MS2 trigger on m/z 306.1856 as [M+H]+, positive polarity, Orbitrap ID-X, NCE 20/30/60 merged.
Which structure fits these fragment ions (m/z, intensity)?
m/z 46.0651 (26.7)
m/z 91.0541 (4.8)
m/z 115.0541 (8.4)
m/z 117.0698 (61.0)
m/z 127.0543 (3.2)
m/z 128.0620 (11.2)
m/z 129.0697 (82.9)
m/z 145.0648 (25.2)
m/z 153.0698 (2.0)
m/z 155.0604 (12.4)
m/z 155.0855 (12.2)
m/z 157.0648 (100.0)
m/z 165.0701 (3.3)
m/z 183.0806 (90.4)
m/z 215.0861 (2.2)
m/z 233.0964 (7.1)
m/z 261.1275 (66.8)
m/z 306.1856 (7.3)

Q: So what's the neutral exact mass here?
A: 305.1780
Q: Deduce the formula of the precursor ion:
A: C21H24NO+
Q: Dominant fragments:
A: 261.1275 C19H17O+, 183.0806 C13H11O+, 157.0648 C11H9O+, 155.0855 C12H11+, 145.0648 C10H9O+, 129.0697 C10H9+, 117.0698 C9H9+, 46.0651 C2H8N+
Q: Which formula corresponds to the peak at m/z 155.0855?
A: C12H11+
Q: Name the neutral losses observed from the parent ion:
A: C2H7N (dimethylamine or ethylamine) to 261.1275
Q: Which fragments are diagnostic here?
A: 91.0541 = benzyl/tropylium
Q: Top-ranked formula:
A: C21H23NO
Q: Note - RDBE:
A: 11
Q: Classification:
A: Naphthalenes
Q: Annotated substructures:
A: tertiary amine; benzene ring
Q: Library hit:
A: Dapoxetine
Q: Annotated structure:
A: CN(C)C(CCOc1cccc2ccccc12)c1ccccc1
